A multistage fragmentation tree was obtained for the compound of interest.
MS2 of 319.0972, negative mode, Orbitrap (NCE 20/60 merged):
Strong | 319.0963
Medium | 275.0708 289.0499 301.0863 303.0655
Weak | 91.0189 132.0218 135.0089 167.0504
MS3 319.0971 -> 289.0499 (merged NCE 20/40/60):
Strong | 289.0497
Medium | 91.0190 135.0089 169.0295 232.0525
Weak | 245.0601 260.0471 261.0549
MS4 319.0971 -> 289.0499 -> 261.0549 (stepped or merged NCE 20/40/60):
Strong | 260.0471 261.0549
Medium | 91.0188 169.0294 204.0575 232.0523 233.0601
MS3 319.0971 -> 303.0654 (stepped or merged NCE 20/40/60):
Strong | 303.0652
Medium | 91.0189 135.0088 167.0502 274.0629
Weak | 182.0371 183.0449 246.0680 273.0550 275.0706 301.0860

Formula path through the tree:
C20H15O4- -(C2H6)-> C18H9O4- -(CO)-> C17H9O3-
C20H15O4- -(CH4)-> C19H11O4-
Q: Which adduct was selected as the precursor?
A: [M-H]-
Q: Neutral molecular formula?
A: C20H16O4
Q: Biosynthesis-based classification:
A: Shikimates and Phenylpropanoids; Isoflavonoids; Isoflavones
Q: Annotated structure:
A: CC1(C)C=Cc2cc(-c3coc4cc(O)ccc4c3=O)ccc2O1
Q: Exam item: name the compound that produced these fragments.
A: Corylin
